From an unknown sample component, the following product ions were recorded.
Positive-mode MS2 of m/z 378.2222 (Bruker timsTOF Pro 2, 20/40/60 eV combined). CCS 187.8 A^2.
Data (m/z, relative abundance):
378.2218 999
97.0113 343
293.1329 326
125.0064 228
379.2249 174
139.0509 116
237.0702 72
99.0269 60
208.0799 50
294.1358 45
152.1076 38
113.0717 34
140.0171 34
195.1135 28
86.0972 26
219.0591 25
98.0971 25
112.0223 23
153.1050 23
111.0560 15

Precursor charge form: [M+H]+
How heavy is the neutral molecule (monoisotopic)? 377.2137
Annotated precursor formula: C20H32N3O2S+
Assign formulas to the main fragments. 293.1329 C15H21N2O2S+, 125.0064 C6H5OS+, 97.0113 C5H5S+
Give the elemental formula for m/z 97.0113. C5H5S+
What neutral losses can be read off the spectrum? C5H11N (piperidine) to 293.1329
Candidate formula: C20H31N3O2S
In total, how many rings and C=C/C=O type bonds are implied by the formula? 7
What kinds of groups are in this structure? amide, lactam, tertiary amine, piperidine, thiophene
Structure, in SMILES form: CC(C)(C)C1NC(=O)CCC1NC(=O)c1ccc(CN2CCCCC2)s1
